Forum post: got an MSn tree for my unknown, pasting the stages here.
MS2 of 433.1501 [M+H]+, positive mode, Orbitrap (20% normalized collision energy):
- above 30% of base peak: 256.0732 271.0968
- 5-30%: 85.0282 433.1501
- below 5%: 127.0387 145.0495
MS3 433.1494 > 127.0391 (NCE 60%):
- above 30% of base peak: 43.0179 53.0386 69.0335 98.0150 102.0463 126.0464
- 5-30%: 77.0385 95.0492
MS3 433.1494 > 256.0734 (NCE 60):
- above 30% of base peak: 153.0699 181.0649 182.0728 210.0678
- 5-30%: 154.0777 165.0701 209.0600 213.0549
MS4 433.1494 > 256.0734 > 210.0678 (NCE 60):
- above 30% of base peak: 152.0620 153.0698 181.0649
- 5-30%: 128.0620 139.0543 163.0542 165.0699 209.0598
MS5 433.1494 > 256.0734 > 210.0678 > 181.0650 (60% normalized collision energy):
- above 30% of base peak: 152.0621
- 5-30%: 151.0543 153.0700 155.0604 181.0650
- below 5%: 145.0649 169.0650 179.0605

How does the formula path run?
C22H25O9+ -(C16H18O6)-> C6H7O3+
C22H25O9+ -(C7H13O5)-> C15H12O4+ -(CH2O2)-> C14H10O2+ -(CHO)-> C13H9O+
formula: C22H24O9
class: Anthracenes
smiles: COc1c(O)ccc2c1C(=O)c1c(O)cc(C)cc1C2C1OC(CO)C(O)C(O)C1O
name: Homonataloin B
reported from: Aloe jacksonii, Aloe speciosa and others
